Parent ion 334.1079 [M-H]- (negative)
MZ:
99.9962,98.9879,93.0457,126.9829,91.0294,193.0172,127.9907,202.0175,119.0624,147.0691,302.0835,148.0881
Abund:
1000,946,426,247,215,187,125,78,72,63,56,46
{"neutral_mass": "335.1149", "formula": "C15H18ClN5O2", "fragments": "99.9962 C4H3ClN-, 98.9879 C4H2ClN-, 93.0457 C5H5N2-", "smiles": "COC1CC(c2nnc3n2CCC3)N(C(=O)c2cc(Cl)c[nH]2)C1", "instrument": "Bruker timsTOF Pro 2", "collision_energy": "60 eV", "ccs": "179.2"}
